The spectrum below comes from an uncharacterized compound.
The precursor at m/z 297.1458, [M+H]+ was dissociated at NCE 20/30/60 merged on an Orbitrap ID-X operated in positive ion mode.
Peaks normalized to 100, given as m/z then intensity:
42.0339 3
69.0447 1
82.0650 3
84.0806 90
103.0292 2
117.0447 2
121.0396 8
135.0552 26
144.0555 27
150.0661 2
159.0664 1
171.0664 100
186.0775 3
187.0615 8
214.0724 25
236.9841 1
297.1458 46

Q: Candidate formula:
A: C15H16N6O
Q: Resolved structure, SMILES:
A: CN1CCCC1c1nc(-c2ccnc(-n3ccnc3)c2)no1
